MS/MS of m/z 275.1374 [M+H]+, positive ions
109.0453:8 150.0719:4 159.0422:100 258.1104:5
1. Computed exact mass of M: 274.1293
2. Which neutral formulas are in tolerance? C13H17F3N2O (+3.0 ppm), C7H20ClFN6O2 (-7.0 ppm), C10H18N4O5 (+8.8 ppm); 20 CHNOPSFCl formulas within 10 ppm
3. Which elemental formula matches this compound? C13H17F3N2O
4. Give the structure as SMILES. CN(Cc1ccccc1C(F)(F)F)C(=O)CCCN
5. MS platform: Bruker timsTOF Pro 2
6. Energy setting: 40 eV
